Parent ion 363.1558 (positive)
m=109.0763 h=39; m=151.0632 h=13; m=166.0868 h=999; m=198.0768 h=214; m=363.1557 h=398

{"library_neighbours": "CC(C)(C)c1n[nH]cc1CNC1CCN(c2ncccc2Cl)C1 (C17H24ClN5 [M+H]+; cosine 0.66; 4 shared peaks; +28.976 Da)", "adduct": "[M+H]+", "neutral_mass": "362.1478", "formula": "C18H22N2O6", "fragments": "198.0768 C9H12NO4+, 166.0868 C9H12NO2+, 109.0763 C6H9N2+", "smiles": "COc1ccc(N2CC(C(=O)N3CCCC3C(=O)O)CC2=O)c(OC)c1", "instrument": "Bruker timsTOF Pro 2", "collision_energy": "20 eV", "ccs": "183.7"}
